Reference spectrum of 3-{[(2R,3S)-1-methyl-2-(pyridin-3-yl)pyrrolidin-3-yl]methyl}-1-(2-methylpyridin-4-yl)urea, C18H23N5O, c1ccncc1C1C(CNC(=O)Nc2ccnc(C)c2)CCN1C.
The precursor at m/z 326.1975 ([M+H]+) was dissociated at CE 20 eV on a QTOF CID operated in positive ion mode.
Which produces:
109.077 199 C6H9N2+
135.056 802 C7H7N2O+
161.108 37 C10H13N2+
163.123 56 C10H15N2+
175.123 36 C11H15N2+
192.150 999 C11H18N3+
218.130 113 C12H16N3O+
CCS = 178.1
